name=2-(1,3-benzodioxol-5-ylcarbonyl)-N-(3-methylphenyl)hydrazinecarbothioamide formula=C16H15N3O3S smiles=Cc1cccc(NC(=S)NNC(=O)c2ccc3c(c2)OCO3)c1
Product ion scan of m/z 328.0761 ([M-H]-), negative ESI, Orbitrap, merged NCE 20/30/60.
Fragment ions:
```text
41.998 (2.8)
57.009 (4.3)
93.034 (6.8)
121.029 (5.9)
131.061 (34.4)
161.035 (4.2)
179.046 (100.0)
294.088 (26.4)
328.076 (7.8)
```
